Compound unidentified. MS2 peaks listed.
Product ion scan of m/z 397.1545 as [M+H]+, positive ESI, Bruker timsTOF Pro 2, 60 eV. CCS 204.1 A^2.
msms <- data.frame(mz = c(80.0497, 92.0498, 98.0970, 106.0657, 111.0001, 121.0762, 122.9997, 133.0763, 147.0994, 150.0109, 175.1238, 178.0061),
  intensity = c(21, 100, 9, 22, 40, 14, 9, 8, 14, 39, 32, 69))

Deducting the [M+H]+ adduct from the precursor gives 397.1545 - 1.0073 = 396.1472 Da.
Mass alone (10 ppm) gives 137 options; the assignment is C20H21ClN6O, error +1.7 ppm, RDBE 13.
Annotated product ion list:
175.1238 C11H15N2+, loss of C9H7ClN4O
121.0762 C7H9N2+, loss of C13H13ClN4O
111.0001 C6H4Cl+, loss of C14H18N6O
106.0657 C7H8N+, loss of C13H14ClN5O
98.0970 C6H12N+, loss of C14H10ClN5O
92.0498 C6H6N+, loss of C14H16ClN5O
80.0497 C5H6N+, loss of C15H16ClN5O
Likely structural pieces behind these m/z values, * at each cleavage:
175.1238 *C1CCN(Cc2ccncc2)CC1
111.0001 *c1cccc(Cl)c1
98.0970 *CN1CCC(*)CC1
92.0498 *Cc1ccncc1
The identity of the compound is O=C(NC1CCN(Cc2ccncc2)CC1)c1cn(-c2cccc(Cl)c2)nn1, formula C20H21ClN6O.
